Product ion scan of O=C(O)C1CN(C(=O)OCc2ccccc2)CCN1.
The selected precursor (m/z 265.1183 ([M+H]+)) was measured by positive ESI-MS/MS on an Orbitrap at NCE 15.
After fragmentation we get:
|| Product m/z || I(rel) || Annotation ||
|| 91.054 || 100 || C7H7+ ||
|| 129.066 || 2 || C5H9N2O2+ ||
|| 175.123 || 8 || C11H15N2+ ||
|| 219.113 || 3 || C12H15N2O2+ ||
|| 221.128 || 21 || C12H17N2O2+ ||
|| 265.118 || 7 || C13H17N2O4+ ||
